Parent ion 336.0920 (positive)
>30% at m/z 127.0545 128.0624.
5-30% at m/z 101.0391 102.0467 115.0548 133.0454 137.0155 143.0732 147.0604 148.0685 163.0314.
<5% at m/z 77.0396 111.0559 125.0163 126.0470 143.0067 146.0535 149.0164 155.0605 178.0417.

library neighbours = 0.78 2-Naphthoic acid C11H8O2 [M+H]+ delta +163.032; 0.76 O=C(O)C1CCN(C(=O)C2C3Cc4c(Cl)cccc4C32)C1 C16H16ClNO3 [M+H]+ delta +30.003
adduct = [M+H]+
candidate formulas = C12H8F3N9 (-2.2 ppm), C13H18FNO6S (+2.5 ppm), C16H15ClFN3O2 (+3.1 ppm), C14H9N9O2 (-9.5 ppm); 78 CHNOPSFCl formulas within 10 ppm
formula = C16H15ClFN3O2
smiles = Cn1nc(C(=O)N2CCC(F)(c3cccc(Cl)c3)C2)ccc1=O
instrument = Bruker timsTOF Pro 2
collision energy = 60 eV
ccs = 187.1
